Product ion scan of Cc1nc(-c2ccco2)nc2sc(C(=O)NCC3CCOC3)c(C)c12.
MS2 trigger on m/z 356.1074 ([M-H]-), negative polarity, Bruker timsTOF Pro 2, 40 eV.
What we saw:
Intense: 229.0443 [C12H9N2OS-] | Moderate: 186.0255 [C10H6N2S-]; 199.0339 [C11H7N2S-]; 200.0405; 201.0493 [C11H9N2S-]; 227.0281 [C12H7N2OS-] | Faint: 167.0614
